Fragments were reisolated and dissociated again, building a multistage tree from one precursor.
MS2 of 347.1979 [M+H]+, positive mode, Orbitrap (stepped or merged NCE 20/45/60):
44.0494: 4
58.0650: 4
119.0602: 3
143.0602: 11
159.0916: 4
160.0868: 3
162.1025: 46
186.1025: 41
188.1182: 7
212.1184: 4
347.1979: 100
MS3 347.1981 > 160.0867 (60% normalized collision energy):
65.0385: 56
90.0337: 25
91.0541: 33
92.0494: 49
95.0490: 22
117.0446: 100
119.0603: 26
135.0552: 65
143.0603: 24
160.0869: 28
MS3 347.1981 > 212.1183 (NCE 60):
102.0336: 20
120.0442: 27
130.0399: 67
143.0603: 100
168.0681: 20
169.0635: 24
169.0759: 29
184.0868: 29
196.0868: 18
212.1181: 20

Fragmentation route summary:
C20H23N6+ -(C11H13N3)-> C9H10N3+
C20H23N6+ -(C7H9N3)-> C13H14N3+
1. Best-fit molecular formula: C20H22N6
2. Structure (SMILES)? Cc1nc2ccccc2nc1N1CCN(c2ccc(C3CC3)nn2)CC1
3. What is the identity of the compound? 2-[4-(6-Cyclopropylpyridazin-3-yl)piperazin-1-yl]-3-methylquinoxaline
